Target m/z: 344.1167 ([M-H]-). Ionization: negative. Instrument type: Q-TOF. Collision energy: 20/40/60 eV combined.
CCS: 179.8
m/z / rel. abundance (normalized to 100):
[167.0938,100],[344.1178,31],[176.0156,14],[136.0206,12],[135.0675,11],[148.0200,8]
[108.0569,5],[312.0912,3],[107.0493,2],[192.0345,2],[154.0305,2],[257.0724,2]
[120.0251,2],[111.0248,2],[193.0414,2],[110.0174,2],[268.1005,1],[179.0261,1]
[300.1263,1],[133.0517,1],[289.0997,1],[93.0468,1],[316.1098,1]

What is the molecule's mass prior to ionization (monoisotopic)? 345.1237. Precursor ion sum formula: C16H15FN5O3-. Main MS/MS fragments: 312.0912 C15H11FN5O2-, 176.0156 C9H3FNO2-, 167.0938 C7H11N4O-, 148.0200 C8H3FNO-, 136.0206 C7H3FNO-, 135.0675 C6H7N4-, 108.0569 C5H6N3-. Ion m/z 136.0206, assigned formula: C7H3FNO-. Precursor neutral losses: CH4O (methanol) to 312.0912. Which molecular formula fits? C16H16FN5O3. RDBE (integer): 11. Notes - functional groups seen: amide, methoxy, benzene ring, pyrrolidine, aryl fluoride. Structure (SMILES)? COC1CN(C(=O)Cc2noc3ccc(F)cc23)CC1c1c[nH]nn1. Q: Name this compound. 2-(5-fluoro-1,2-benzoxazol-3-yl)-1-[(3S,4S)-3-methoxy-4-(1H-1,2,3-triazol-4-yl)pyrrolidin-1-yl]ethan-1-one.
